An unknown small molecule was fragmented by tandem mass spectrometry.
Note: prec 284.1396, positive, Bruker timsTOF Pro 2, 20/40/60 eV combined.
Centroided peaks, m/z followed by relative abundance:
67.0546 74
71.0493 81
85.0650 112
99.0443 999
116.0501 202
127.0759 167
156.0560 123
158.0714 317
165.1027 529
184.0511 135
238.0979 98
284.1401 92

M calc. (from [M+H]+): 284.1396 - 1.0073 = 283.1323 Da
22 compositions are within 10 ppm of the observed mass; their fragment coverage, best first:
C7H19FN7O2P +0.5 ppm, 100%
C16H17N3O2 +0.9 ppm, 100%
C13H18FN3O3 -3.2 ppm, 80%
C8H21N5O4S +3.2 ppm, 74%
Candidate C16H17N3O2 preferred (+0.9 ppm, RDBE 10); candidates such as C7H19FN7O2P achieve the same coverage only with more heteroatom kinds.
Can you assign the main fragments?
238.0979 C14H12N3O+, loss of ethanol (C2H6O)
184.0511 C10H6N3O+, loss of C6H12O
158.0714 C9H8N3+, loss of C7H10O2
156.0560 C9H6N3+, loss of C7H12O2
116.0501 C8H6N+, loss of C8H12N2O2
85.0650 C5H9O+, loss of C11H9N3O
71.0493 C4H7O+, loss of C12H11N3O
Parts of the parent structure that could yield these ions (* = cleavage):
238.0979 *C1CC(c2nc(-c3ccc4[nH]ccc4c3)no2)C1
184.0511 *c1nc(-c2ccc3[nH]ccc3c2)no1
116.0501 *c1ccc2[nH]ccc2c1
All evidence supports C16H17N3O2 with the connectivity c1cc(-c2noc(C3CC(OCC)C3)n2)cc2cc[nH]c12.
